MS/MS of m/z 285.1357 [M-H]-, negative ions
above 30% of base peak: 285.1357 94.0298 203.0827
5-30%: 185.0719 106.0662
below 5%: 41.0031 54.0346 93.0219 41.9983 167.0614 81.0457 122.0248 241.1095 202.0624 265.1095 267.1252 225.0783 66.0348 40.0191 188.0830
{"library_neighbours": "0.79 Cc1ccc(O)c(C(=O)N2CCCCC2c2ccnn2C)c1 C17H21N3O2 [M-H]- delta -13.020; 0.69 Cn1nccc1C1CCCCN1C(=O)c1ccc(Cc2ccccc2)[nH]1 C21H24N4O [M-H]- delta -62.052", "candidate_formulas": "C15H18N4O2 (0.0 ppm), C7H20ClFN8O (-1.0 ppm), C12H22ClF3N2 (+2.2 ppm), C10H19ClN8 (+3.0 ppm), C14H22O6 (+4.7 ppm); 12 CHNOPSFCl formulas within 5 ppm", "formula": "C15H18N4O2", "fragments": "203.0827 C11H11N2O2-; 185.0719 C11H9N2O-; 106.0662 C7H8N-; 94.0298 C5H4NO-; 41.0031 C2HO-", "diagnostic_ions": "41.9983 = cyanate", "groups": "amide; pyridine; piperidine; pyrazole", "smiles": "Cn1nccc1C1CCCCN1C(=O)c1ccc[nH]c1=O", "instrument": "Orbitrap ID-X, MSn scans merged into one pseudo-MS2", "collision_energy": "stepped or merged NCE 20/40/45/60"}
